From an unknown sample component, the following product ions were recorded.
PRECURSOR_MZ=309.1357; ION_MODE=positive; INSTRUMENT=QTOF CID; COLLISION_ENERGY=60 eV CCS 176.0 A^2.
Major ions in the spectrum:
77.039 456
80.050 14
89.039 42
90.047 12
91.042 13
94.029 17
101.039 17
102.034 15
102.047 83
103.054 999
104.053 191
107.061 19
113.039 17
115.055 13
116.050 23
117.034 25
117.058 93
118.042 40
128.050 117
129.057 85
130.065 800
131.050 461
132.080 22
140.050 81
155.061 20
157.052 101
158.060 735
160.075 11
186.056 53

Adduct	[M+H]+
Neutral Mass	308.1273
Formula	C17H16N4O2
Smiles	Cc1nccc(CNC(=O)c2ccc(-c3ccco3)nc2C)n1
